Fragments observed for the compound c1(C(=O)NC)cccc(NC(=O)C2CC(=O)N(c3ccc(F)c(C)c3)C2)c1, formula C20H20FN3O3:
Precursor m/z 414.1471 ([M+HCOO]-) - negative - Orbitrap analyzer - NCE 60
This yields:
92.0501 8
144.0449 9
146.0606 37
149.0715 24
175.0508 13
178.0669 12
203.0821 100
231.0770 28
